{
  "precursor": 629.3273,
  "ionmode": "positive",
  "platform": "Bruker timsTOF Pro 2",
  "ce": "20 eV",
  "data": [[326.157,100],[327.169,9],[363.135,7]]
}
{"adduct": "[2M+Na]+", "neutral_mass": "303.1695", "formula": "C15H21N5O2"}
